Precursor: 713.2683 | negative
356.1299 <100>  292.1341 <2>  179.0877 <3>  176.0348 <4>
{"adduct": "[2M-H]-", "neutral_mass": "357.1376", "formula": "C20H20FNO4", "fragments": "356.1299 C20H19FNO4-; 179.0877 C11H12FO-; 176.0348 C9H6NO3-", "smiles": "C(=O)(NCc1cccc(C(=O)O)c1)C1(c2cccc(F)c2)CCOCC1", "instrument": "Bruker timsTOF Pro 2", "collision_energy": "40 eV", "ccs": "258.9"}
